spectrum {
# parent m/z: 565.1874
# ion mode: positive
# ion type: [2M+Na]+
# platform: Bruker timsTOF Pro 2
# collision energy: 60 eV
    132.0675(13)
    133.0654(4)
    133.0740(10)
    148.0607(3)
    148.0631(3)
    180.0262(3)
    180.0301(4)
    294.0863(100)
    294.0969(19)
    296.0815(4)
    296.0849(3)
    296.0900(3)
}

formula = C11H17N3O3S
smiles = CCn1cc(S(=O)(=O)NC2C3COCC32)nc1C
